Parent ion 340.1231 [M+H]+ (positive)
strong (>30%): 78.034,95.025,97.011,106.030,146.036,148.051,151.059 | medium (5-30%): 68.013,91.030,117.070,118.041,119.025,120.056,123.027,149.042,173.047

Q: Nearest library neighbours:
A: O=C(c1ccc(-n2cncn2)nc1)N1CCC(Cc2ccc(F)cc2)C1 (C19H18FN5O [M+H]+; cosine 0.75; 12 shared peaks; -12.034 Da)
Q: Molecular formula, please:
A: C17H17N5OS
Q: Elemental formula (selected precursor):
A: C17H18N5OS+
Q: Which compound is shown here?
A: 5-[4-(thiophen-3-yl)piperidine-1-carbonyl]-2-(1H-1,2,4-triazol-1-yl)pyridine
Q: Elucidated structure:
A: O=C(c1ccc(-n2cncn2)nc1)N1CCC(c2ccsc2)CC1
Q: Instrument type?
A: Bruker timsTOF Pro 2
Q: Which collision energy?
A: 60 eV
Q: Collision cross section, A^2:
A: 195.0
